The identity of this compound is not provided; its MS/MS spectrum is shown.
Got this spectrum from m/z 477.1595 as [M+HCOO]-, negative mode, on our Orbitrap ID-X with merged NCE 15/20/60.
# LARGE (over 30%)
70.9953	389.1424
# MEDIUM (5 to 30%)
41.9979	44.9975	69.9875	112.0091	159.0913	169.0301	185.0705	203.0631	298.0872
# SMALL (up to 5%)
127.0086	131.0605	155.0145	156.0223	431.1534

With [M+HCOO]- as the ion type, we get M = 477.1595 - 44.9982 = 432.1613.
formula_candidates=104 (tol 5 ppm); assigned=C24H24N4O2S; error=-1.6 ppm; rdbe=15
Formulas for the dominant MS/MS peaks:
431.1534 C24H23N4O2S-, loss of formic acid from the adduct (CH2O2)
159.0913 C10H11N2-, loss of C15H14N2O4S
112.0091 C4H4N2S-, loss of C21H21N2O4
41.9979 CNO-, loss of C24H25N3O3S; cyanate
Each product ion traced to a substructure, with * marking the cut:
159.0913 *NCCc1c[nH]c2ccccc12
What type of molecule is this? Indoles
Everything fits O=C(C)N(Cc1ccccc1)c1nc(C)c(C(=O)NCCc2c[nH]c3ccccc23)s1, a C24H24N4O2S molecule.
